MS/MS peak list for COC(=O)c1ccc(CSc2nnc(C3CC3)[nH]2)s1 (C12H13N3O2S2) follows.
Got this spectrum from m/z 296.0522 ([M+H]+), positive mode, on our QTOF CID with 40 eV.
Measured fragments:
155.0166[100] [C7H7O2S+];127.0217[99] [C6H7OS+];99.0264[8] [C5H7S+];97.0110[7] [C5H5S+];111.9979[6] [C3H2N3S+];157.0129[6];129.0170[5];154.0436[4] [C6H8N3S+];141.0352[3];65.0386[3];84.0029[3] [C4H4S+]
Ion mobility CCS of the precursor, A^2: 163.6
